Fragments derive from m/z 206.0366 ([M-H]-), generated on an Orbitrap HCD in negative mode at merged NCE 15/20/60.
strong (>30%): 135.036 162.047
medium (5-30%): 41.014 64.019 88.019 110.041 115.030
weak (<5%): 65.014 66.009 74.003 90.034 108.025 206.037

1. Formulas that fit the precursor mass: C9H6FN3O2 (-2.6 ppm), C12H5N3O (+3.0 ppm)
2. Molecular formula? C9H6FN3O2
3. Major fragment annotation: 162.047 C8H5FN3-
4. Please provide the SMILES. O=C(O)c1cnn(-c2ccc(F)cc2)n1
5. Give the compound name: 2-(4-fluorophenyl)-2H-1,2,3-triazole-4-carboxylic acid
